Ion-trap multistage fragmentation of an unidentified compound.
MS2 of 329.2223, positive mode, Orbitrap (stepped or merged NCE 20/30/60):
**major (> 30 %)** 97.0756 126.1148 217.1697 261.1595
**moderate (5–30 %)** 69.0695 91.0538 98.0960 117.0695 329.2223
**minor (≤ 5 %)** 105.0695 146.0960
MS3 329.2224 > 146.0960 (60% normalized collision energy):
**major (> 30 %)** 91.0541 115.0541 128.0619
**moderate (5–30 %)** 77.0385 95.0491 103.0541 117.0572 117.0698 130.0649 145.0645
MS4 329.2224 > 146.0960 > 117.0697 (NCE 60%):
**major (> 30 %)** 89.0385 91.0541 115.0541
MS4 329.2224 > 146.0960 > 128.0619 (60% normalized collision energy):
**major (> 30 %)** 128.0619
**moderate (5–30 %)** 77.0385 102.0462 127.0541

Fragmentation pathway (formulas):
C20H29N2O2+ -(C10H17NO2)-> C10H12N+ -(CH3N)-> C9H9+
C20H29N2O2+ -(C10H17NO2)-> C10H12N+ -(H4N)-> C10H8+
adduct: [M+H]+
formula: C20H28N2O2
smiles: O=C(OC1CCCC1)N1CCN(C2CC2)CC1Cc1ccccc1
